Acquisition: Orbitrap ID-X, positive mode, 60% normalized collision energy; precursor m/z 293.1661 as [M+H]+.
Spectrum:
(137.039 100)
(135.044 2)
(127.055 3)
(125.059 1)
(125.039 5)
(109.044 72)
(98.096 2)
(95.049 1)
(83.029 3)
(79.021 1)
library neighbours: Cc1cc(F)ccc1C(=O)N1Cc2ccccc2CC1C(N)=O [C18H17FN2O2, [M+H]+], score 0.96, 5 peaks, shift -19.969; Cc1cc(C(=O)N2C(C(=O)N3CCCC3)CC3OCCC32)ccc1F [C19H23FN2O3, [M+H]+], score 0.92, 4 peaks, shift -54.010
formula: C16H21FN2O2
fragments: 137.039 C8H6FO+, 125.039 C7H6FO+, 109.044 C7H6F+
smiles: CC(=O)NCC1CCN(C(=O)c2ccc(F)cc2C)CC1
